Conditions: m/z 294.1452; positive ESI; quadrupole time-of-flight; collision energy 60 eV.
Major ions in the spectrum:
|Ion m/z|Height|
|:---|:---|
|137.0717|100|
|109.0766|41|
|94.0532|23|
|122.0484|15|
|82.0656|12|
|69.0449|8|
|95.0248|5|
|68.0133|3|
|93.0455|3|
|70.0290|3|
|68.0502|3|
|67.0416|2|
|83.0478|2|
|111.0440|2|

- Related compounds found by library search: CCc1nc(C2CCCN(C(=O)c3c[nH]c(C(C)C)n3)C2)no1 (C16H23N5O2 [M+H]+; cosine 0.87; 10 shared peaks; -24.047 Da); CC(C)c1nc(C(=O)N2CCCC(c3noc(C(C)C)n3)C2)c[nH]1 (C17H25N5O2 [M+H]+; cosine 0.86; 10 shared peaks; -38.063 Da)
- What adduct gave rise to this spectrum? [M+H]+
- Determine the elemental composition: C14H19N3O4
- Ion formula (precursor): C14H20N3O4+
- Identify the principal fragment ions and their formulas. 137.0717 C7H9N2O+, 122.0484 C6H6N2O+, 109.0766 C6H9N2+, 94.0532 C5H6N2+, 82.0656 C5H8N+
- Which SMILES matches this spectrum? CC(C)c1nc(C(=O)N2CC3COCC3(C(=O)O)C2)c[nH]1
